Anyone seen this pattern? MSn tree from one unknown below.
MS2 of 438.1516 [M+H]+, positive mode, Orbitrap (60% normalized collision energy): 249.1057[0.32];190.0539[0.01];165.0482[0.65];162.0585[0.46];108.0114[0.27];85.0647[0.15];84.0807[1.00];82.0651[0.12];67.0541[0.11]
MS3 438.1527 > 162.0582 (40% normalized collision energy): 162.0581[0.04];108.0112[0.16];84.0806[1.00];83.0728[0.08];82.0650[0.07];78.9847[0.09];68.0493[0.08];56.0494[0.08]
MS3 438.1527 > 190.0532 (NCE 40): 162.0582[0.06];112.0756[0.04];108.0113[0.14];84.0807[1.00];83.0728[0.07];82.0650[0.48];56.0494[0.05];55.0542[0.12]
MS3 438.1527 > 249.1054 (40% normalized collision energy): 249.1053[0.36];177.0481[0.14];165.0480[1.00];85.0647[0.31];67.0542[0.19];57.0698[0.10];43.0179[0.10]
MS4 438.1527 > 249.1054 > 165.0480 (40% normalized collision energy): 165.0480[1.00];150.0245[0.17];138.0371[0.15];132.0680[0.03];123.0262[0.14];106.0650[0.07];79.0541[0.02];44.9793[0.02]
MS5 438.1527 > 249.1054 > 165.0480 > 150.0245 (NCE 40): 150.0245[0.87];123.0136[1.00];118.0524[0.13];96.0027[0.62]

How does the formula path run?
C20H28N3O4S2+ -(C14H16N2O2S)-> C6H12NO2S+
C20H28N3O4S2+ -(C13H16N2OS)-> C7H12NO3S+
C20H28N3O4S2+ -(C7H11NO3S)-> C13H17N2OS+ -(C5H8O)-> C8H9N2S+ -(CH3)-> C7H6N2S+
Deduce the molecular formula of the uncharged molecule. C20H27N3O4S2. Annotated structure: Cc1cccc2sc(N(CC3CCCO3)C(=O)C3CCN(S(C)(=O)=O)CC3)nc12.
